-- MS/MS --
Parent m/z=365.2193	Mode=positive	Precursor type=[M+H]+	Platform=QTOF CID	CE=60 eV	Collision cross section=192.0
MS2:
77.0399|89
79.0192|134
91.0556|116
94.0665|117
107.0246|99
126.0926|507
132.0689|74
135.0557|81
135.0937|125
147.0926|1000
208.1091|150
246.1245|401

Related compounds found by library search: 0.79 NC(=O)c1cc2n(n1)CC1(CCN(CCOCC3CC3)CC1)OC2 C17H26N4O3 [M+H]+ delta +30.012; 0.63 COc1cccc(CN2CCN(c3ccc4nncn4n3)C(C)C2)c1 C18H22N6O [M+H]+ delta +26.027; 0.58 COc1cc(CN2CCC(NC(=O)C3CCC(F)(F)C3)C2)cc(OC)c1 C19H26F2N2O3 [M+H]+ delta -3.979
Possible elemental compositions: C11H25F5N8 (-0.6 ppm), C18H28N4O4 (+2.7 ppm), C18H36O3S2 (+3.9 ppm), C13H29ClN8O2 (+5.0 ppm), C23H28N2O2 (-8.4 ppm); 33 CHNOPSFCl formulas within 10 ppm
Formula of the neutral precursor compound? C18H28N4O4
Formula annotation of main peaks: 246.1245 C13H16N3O2+, 208.1091 C10H14N3O2+, 147.0926 C9H11N2+, 135.0937 C8H11N2+, 126.0926 C7H12NO+, 94.0665 C6H8N+, 91.0556 C7H7+, 79.0192 C5H3O+
Groups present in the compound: amide; tertiary amine; piperidine; pyrazole
What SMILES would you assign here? NC(=O)c1cc2n(n1)CC1(CCN(CCOCC3CCCO3)CC1)OC2
